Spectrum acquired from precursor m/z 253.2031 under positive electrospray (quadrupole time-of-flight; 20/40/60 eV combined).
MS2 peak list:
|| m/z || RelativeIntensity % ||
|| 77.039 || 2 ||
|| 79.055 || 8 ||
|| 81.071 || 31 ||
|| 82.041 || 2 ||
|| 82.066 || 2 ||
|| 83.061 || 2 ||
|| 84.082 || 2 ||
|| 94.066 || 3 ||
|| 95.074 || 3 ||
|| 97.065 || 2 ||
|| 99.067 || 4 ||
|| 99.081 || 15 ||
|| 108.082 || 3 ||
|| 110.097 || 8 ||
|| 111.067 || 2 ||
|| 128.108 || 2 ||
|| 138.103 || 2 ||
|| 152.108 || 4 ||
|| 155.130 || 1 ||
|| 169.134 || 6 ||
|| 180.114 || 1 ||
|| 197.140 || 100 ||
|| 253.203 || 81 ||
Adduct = [M+H]+
Neutral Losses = C4H8 (butene) to 197.140
Formula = C13H24N4O
Rdbe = 4
Groups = secondary amine
Smiles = CC(C)(C)n1cc(CNC2CCCOCC2)nn1
